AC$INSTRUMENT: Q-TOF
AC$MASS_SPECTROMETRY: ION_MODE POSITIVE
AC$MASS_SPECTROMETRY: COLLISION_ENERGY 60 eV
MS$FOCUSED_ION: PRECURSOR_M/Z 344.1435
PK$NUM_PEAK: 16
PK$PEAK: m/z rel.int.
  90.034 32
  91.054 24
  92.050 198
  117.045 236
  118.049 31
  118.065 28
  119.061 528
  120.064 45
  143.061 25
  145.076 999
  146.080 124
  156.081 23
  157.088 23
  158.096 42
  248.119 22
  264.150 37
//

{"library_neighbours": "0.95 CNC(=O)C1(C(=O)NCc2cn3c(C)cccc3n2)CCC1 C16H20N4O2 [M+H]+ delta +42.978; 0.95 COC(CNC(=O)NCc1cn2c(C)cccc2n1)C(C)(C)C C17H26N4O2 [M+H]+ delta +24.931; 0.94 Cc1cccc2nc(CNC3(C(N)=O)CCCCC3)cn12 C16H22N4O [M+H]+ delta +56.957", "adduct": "[M+H]+", "candidate_formulas": "C15H22FN3O3S (-1.1 ppm), C18H21N3O2S (+2.3 ppm), C10H19F6N3O3 (+9.2 ppm); 60 CHNOPSFCl formulas within 10 ppm", "formula": "C18H21N3O2S", "fragments": "145.076 C9H9N2+, 119.061 C7H7N2+, 117.045 C7H5N2+", "smiles": "Cc1c(CS(C)(=O)=O)cccc1NCc1cn2c(C)cccc2n1", "name": "3-(methanesulfonylmethyl)-2-methyl-N-({5-methylimidazo[1,2-a]pyridin-2-yl}methyl)aniline"}
